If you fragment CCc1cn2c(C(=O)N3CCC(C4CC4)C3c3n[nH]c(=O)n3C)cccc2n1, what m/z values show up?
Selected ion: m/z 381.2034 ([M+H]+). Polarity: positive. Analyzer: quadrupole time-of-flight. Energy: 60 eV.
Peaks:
tall (>30%): [173.0711 [C10H9N2O+], 146.0841 [C9H10N2+], 145.0764 [C9H9N2+]]
medium (5-30%): [202.0981 [C11H12N3O+], 190.0985 [C10H12N3O+], 160.0990, 132.0685 [C8H8N2+], 131.0608 [C8H7N2+], 118.0655 [C8H8N+], 78.0349]
